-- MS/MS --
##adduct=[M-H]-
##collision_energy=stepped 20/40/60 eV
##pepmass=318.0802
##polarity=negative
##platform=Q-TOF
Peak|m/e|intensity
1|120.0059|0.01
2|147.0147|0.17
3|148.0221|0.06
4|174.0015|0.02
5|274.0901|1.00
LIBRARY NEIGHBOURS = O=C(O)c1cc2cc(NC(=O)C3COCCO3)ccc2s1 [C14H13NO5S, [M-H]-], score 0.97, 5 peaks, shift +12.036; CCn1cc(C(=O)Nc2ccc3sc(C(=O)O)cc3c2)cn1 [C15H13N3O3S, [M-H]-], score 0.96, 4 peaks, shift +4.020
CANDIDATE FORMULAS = C8H21N3O6S2 (+0.9 ppm), C16H17NO4S (-1.1 ppm), C11H12F3N5O3 (-5.5 ppm); 58 CHNOPSFCl formulas within 10 ppm
FORMULA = C16H17NO4S
RDBE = 9
GROUPS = carboxylic acid, amide, benzene ring, thiophene
SMILES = O=C(COC1CCCC1)Nc1ccc2sc(C(=O)O)cc2c1
